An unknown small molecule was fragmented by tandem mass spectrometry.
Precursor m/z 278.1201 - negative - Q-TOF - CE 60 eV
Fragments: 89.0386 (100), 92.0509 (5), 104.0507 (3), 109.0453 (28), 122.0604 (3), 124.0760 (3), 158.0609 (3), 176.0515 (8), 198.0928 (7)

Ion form [M-H]-; neutral M computed as 278.1201 + 1.0073 = 279.1274.
18 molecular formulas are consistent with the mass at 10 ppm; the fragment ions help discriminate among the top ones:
C15H18FNO3 +1.1 ppm, 100%
C9H19FN5O2P +4.8 ppm, 100%
C8H15F2N7O2 +6.6 ppm, 100%
C13H15F2N5 -7.8 ppm, 95%
Candidates C15H18FNO3 and C8H15F2N7O2 share identical fragment coverage; final call C15H18FNO3 (+1.1 ppm, RDBE 7).
Fragment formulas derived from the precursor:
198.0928 C13H12NO-, loss of C2H5FO2
176.0515 C10H7FNO-, loss of C5H10O2
158.0609 C10H8NO-, loss of C5H9FO2
124.0760 C7H10NO-, loss of C8H7FO2
122.0604 C7H8NO-, loss of C8H9FO2
109.0453 C7H6F-, loss of C8H11NO3
92.0509 C6H6N-, loss of C9H11FO3
89.0386 C7H5-, loss of C8H12FNO3
Substructures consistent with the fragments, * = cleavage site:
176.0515 *CCN(*)C(=O)c1cc(C)cc(F)c1
109.0453 *c1cc(C)cc(F)c1
89.0386 *c1cc(*)cc(C)c1
In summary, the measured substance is Cc1cc(F)cc(C(=O)N2CCCC(C)C2C(=O)O)c1, of composition C15H18FNO3.
Isomers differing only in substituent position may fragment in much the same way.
